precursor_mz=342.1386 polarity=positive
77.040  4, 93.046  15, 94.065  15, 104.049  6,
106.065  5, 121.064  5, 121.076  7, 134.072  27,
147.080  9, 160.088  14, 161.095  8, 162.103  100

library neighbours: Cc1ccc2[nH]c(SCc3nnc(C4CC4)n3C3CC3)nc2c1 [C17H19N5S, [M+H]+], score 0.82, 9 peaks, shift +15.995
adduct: [M+H]+
neutral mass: 341.1310
candidate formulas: C17H19N5OS (+0.9 ppm), C16H23NO5S (+4.8 ppm), C11H21ClF5N3O (+5.8 ppm), C10H21F5N3O2P (+6.4 ppm), C19H17F2N3O (-7.8 ppm); 55 CHNOPSFCl formulas within 10 ppm
formula: C17H19N5OS
diagnostic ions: 77.040 = phenyl
smiles: COc1ccc2nc(SCc3nnc(C4CC4)n3C3CC3)[nH]c2c1
instrument: Bruker timsTOF Pro 2
collision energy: 40 eV
ccs: 184.9
